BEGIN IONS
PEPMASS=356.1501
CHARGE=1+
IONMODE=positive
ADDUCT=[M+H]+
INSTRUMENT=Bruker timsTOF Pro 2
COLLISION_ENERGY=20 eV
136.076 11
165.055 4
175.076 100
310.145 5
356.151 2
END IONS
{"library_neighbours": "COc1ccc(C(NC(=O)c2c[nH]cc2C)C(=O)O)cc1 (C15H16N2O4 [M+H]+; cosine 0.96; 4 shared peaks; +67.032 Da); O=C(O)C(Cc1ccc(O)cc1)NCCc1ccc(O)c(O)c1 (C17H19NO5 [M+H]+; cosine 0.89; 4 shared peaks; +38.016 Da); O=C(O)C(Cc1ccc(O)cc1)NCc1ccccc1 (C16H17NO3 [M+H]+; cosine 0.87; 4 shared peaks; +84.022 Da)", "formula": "C20H21NO5", "groups": "carboxylic acid; amide; methoxy; benzene ring", "smiles": "COc1cccc(C(NC(=O)c2cccc(C3CCOC3)c2)C(=O)O)c1"}
